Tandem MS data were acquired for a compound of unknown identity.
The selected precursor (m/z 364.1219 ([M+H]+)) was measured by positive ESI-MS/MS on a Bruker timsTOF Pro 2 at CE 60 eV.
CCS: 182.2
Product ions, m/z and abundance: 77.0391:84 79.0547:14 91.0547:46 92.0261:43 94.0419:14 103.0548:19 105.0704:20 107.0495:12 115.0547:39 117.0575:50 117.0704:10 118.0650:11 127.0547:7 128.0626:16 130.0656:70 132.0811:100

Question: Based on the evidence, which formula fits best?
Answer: C18H21NO5S
Question: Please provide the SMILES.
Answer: COc1ccc(OC)c(S(=O)(=O)N2CCOC(c3ccccc3)C2)c1
Question: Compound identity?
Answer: 4-(2,5-dimethoxybenzenesulfonyl)-2-phenylmorpholine
